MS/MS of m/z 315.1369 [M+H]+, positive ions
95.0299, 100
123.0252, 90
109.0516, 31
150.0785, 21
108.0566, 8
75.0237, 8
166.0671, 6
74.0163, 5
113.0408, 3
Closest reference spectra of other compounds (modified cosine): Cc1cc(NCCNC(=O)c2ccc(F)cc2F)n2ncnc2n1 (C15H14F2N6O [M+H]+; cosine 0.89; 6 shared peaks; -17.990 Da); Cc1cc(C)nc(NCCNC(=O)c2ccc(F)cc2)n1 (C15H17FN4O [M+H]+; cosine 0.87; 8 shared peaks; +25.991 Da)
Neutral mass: 314.1291
Formula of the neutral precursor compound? C15H15FN6O
Exercise: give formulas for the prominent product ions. 166.0671 C9H9FNO+, 123.0252 C7H4FO+, 95.0299 C6H4F+
2D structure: Cc1cc(NCCNC(=O)c2cccc(F)c2)n2ncnc2n1
Instrument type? Bruker timsTOF Pro 2
CE: 60 eV
Collision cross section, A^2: 175.8
